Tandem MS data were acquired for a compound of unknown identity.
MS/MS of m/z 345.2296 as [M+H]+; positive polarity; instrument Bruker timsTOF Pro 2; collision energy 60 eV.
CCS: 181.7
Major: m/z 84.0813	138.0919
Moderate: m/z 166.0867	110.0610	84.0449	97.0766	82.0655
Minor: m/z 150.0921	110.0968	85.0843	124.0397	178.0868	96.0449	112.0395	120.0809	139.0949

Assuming [M+H]+, what neutral mass results? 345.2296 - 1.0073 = 344.2223 Da.
How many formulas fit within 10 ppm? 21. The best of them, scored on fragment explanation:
C16H29FN4O3 -0.1 ppm, 98%
C17H33N2O3P -1.6 ppm, 96%
C19H28N4O2 +3.2 ppm, 98%
C16H32N4O2S -6.6 ppm, 96%
C12H25FN10O +7.7 ppm, 98%
Same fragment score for C19H28N4O2 and C16H29FN4O3; reported formula C19H28N4O2 (error +3.2 ppm, RDBE 8).
How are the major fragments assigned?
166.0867 C9H12NO2+, loss of C10H17N3
138.0919 C8H12NO+, loss of C11H17N3O
110.0610 C6H8NO+, loss of C13H21N3O
97.0766 C5H9N2+, loss of C14H20N2O2
84.0813 C5H10N+, loss of C14H19N3O2; tetrahydropyridinium (piperidine type)
84.0449 C4H6NO+, loss of C15H23N3O
82.0655 C5H8N+, loss of C14H21N3O2
For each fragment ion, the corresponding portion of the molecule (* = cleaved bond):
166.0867 *C(=O)C1CC(=O)N(CC2CC2)C1
138.0919 *C1CC(=O)N(CC2CC2)C1
97.0766 *n1nc(C)cc1C
84.0449 *C1CC(=O)N(*)C1
Compound: Cc1cc(C)n(C2CCCN(C(=O)C3CC(=O)N(CC4CC4)C3)C2)n1; Formula: C19H28N4O2
